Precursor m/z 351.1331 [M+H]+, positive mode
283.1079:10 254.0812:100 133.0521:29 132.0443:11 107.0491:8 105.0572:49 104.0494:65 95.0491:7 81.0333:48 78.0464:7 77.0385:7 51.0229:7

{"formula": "C20H18N2O4", "diagnostic_ions": "77.0385 = phenyl", "smiles": "C(NC(=O)c1cccc(NC(=O)COc2ccccc2)c1)c1ccco1", "instrument": "Orbitrap ID-X, MSn scans merged into one pseudo-MS2", "collision_energy": "merged NCE 15/20/40/60"}
